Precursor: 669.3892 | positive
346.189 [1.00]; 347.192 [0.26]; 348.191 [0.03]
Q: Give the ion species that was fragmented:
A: [2M+Na]+
Q: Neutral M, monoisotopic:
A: 323.1998
Q: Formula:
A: C20H25N3O
Q: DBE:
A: 10
Q: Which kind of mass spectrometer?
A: Bruker timsTOF Pro 2
Q: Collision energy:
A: 40 eV
Q: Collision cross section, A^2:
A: 257.0
